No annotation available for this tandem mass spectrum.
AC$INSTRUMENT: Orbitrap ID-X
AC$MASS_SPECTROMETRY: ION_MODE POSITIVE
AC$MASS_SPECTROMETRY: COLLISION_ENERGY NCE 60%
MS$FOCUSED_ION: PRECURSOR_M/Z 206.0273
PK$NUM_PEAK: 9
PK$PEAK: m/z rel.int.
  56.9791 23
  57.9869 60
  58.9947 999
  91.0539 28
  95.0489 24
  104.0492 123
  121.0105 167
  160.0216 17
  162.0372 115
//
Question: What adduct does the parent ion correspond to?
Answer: [M+H]+
Question: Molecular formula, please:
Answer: C10H7NO2S
Question: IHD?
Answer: 8
Question: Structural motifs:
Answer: carboxylic acid; benzene ring; thiazole
Question: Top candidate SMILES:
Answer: O=C(O)c1cnc(-c2ccccc2)s1
